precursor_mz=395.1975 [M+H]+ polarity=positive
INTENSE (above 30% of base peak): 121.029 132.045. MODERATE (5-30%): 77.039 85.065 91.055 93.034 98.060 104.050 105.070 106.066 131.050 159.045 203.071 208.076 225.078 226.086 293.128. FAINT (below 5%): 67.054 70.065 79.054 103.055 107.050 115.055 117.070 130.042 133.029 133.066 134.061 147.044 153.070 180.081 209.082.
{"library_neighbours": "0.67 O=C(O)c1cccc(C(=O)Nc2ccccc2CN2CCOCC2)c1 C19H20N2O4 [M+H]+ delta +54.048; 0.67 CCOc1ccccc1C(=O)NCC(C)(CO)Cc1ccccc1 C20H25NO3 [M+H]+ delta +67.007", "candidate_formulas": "C10H25F3N8O5 (+0.6 ppm), C23H26N2O4 (+2.5 ppm), C11H26F4N8OS (+4.0 ppm), C18H35ClN2OS2 (+5.8 ppm); 88 CHNOPSFCl formulas within 10 ppm", "formula": "C23H26N2O4", "fragments": "159.045 C10H7O2+, 132.045 C8H6NO+, 121.029 C7H5O2+", "rdbe": "12", "smiles": "O=C(Nc1cccc(CN2CCCC2=O)c1)c1ccc(OCC2CCCO2)cc1", "instrument": "Bruker timsTOF Pro 2", "collision_energy": "60 eV", "ccs": "204.5"}
